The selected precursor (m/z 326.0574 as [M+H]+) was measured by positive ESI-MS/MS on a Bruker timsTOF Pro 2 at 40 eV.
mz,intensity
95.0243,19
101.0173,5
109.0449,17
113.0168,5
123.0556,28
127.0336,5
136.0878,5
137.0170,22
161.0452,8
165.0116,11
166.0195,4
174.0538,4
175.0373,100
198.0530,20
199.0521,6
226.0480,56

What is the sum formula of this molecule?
C14H10F3N3OS
Notes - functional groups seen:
aniline nitrogen, benzene ring, thiazole, pyrimidine, trifluoromethyl
Structure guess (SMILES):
O=c1cc(CNc2ccc(C(F)(F)F)cc2)nc2sccn12
